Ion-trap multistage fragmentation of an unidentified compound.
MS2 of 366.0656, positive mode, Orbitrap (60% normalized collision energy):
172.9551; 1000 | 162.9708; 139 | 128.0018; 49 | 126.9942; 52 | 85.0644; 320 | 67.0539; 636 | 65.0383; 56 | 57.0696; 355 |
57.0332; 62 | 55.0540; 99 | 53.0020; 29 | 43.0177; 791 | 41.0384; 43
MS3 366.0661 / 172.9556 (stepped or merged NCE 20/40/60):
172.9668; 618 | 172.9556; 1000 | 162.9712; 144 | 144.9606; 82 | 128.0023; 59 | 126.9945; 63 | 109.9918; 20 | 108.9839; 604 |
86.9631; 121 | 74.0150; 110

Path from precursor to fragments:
C18H18Cl2NO3+, minus C11H15NO2 gives C7H3Cl2O+
{"adduct": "[M+H]+", "formula": "C18H17Cl2NO3", "smiles": "O=C(Nc1ccccc1OCC1CCCO1)c1cc(Cl)cc(Cl)c1", "name": "3,5-dichloro-N-[2-(tetrahydro-2-furanylmethoxy)phenyl]benzamide"}
